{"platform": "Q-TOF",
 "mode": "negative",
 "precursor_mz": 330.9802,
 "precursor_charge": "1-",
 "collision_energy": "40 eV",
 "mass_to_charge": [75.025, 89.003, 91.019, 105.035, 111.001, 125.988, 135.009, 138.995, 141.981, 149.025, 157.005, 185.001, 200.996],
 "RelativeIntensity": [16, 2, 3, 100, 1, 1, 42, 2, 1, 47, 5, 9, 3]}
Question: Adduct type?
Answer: [M-H]-
Question: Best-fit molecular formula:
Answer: C11H9ClN2O6S
Question: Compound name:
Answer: 5-chloro-2-methoxy-4-[(1,2-oxazol-4-yl)sulfamoyl]benzoic acid
Question: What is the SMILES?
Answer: COc1cc(S(=O)(=O)Nc2cnoc2)c(Cl)cc1C(=O)O
